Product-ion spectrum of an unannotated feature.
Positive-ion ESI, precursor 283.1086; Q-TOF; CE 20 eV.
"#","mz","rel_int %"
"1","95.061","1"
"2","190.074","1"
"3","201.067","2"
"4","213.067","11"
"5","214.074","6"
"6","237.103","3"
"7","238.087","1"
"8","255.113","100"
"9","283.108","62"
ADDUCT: [M+H-NH3]+
FORMULA: C16H17N3O3
SMILES: Cc1cccc(NC(=O)c2coc(CC3CC3)n2)c1C(N)=O
